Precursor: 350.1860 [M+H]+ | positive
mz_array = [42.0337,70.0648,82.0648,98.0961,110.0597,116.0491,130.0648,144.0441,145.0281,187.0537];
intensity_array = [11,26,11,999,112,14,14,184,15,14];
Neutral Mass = 349.1790
Candidate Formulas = C21H23N3O2 (-0.9 ppm), C13H27N5O4S (+1.0 ppm), C16H23F4N3O (+2.9 ppm), C18H24FN3O3 (-4.1 ppm); 20 CHNOPSFCl formulas within 5 ppm
Formula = C21H23N3O2
Smiles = Cc1cc(OCC2CCN(C(=O)c3cc4ccccc4[nH]3)CC2)ccn1
Instrument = Orbitrap ID-X
Collision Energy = 60% (normalized)
